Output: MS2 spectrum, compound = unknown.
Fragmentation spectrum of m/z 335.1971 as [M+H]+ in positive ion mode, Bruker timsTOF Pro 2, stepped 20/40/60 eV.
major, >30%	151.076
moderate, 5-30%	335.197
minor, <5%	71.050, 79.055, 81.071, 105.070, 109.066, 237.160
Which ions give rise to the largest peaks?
151.076 C9H11O2+
What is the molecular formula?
C18H26N2O4
Calculate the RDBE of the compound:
7
Present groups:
amide, piperazine, furan
Canonical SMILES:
Cc1oc(C(C)C)cc1C(=O)N1CCN(C(=O)C2CCCO2)CC1
